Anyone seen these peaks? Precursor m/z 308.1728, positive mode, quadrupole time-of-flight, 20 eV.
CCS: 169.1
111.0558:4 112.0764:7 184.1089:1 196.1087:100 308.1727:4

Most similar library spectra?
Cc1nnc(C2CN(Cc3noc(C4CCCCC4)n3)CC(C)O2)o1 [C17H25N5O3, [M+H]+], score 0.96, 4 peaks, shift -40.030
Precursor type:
[M+H]+
If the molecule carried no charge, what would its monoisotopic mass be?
307.1644
Formula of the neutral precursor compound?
C14H21N5O3
Major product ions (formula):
196.1087 C9H14N3O2+; 112.0764 C6H10NO+; 111.0558 C5H7N2O+
Output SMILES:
C(c1noc(CCC)n1)N1CC(C)OC(c2nnc(C)o2)C1
What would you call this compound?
(2R,6R)-2-methyl-6-(5-methyl-1,3,4-oxadiazol-2-yl)-4-[(5-propyl-1,2,4-oxadiazol-3-yl)methyl]morpholine
